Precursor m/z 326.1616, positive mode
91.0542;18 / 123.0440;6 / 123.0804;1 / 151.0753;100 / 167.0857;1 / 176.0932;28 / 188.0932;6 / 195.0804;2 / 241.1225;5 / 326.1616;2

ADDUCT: [M+H]+
NEUTRAL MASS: 325.1539
CANDIDATE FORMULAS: C14H28FNO2S2 (-0.7 ppm), C17H19N5O2 (+1.4 ppm), C16H24ClN3O2 (-4.2 ppm); 15 CHNOPSFCl formulas within 5 ppm
FORMULA: C17H19N5O2
GROUPS: benzene ring
SMILES: CCOc1cccc(CNc2nn[nH]n2)c1OCc1ccccc1
NAME: N-[2-(benzyloxy)-3-ethoxybenzyl]-1H-tetrazol-5-amine
INSTRUMENT: Orbitrap ID-X
COLLISION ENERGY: 20% (normalized)
